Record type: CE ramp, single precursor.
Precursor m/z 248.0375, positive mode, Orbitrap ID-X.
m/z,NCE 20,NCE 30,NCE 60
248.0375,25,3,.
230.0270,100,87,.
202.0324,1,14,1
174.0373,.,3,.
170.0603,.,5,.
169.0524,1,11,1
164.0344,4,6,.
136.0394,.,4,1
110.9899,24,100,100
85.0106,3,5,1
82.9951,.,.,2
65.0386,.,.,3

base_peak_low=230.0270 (C12H8NO2S+); base_peak_high=110.9899 (C5H3OS+)
{"adduct": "[M+H]+", "fragments": "230.0270 C12H8NO2S+, 202.0324 C11H8NOS+, 110.9899 C5H3OS+", "formula": "C12H9NO3S", "smiles": "c1(NC(=O)c2cccs2)cccc(C(=O)O)c1"}
